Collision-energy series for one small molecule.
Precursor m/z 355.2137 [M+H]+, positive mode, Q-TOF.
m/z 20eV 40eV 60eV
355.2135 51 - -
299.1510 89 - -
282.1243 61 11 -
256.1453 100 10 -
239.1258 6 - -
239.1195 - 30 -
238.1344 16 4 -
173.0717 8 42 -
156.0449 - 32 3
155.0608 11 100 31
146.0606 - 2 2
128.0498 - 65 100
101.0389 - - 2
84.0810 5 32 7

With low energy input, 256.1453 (C15H18N3O+) is the prominent product ion; with high energy input, 128.0498 (C9H6N+) is.
Question: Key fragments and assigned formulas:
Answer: 299.1510 C16H19N4O2+, 282.1243 C16H16N3O2+, 256.1453 C15H18N3O+, 239.1195 C15H15N2O+, 238.1344 C15H16N3+, 173.0717 C10H9N2O+, 156.0449 C10H6NO+, 155.0608 C10H7N2+
Question: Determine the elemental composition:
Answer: C20H26N4O2
Question: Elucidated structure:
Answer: CC(C)(C)NC(=O)N1CCC(NC(=O)c2nccc3ccccc23)CC1
Question: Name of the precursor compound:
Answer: N-[1-(tert-butylcarbamoyl)piperidin-4-yl]isoquinoline-1-carboxamide
